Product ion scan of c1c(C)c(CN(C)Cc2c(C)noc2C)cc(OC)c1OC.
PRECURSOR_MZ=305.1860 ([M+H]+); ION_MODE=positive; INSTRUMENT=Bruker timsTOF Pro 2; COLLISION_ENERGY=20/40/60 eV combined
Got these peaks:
[68.0507, 2](C4H6N+) [79.0563, 3] [82.0654, 4](C5H8N+) [105.0716, 2](C8H9+) [107.0497, 3](C7H7O+) [110.0611, 22](C6H8NO+) [121.0649, 31](C8H9O+) [122.0728, 7](C8H10O+) [127.0507, 2] [150.0698, 5](C9H10O2+) [165.0917, 100](C10H13O2+) [194.1186, 4](C11H16NO2+) [205.1223, 3]
